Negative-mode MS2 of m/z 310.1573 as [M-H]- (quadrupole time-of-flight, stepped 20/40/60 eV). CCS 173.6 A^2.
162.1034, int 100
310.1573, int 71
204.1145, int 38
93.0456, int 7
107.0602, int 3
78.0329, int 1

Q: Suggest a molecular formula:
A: C18H21N3O2
Q: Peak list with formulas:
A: 204.1145 C11H14N3O-, 162.1034 C9H12N3-, 107.0602 C6H7N2-, 93.0456 C5H5N2-
Q: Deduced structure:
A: O=C(CCc1ccc(O)cc1)N1CCN(c2ccncc2)CC1
Q: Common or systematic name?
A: 3-(4-hydroxyphenyl)-1-[4-(pyridin-4-yl)piperazin-1-yl]propan-1-one
